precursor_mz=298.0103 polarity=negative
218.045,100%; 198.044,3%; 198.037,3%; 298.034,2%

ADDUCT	[M-H]-
CANDIDATE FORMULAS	C9H9F4N3S2 (+0.6 ppm), C15H10NO2PS (+2.0 ppm), C8H6ClN7O4 (+2.0 ppm), C13H11ClFNO2S (-2.4 ppm), C9H9N5O3S2 (+9.7 ppm); 60 CHNOPSFCl formulas within 10 ppm
FORMULA	C13H11ClFNO2S
FRAGMENTS	218.045 C12H9FNS-
SMILES	CC(C)(C(=O)O)c1csc(-c2c(F)cccc2Cl)n1
INSTRUMENT	Bruker timsTOF Pro 2
COLLISION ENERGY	20 eV
CCS	262.7
